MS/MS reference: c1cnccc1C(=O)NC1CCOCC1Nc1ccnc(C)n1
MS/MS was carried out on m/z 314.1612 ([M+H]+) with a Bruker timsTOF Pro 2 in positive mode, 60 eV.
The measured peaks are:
78.035,79(C5H4N+)  93.045,25(C5H5N2+)  95.062,35(C5H7N2+)  106.030,56(C6H4NO+)  109.077,21(C6H9N2+)  110.072,100(C5H8N3+)  122.072,31(C6H8N3+)  136.088,38(C7H10N3+)
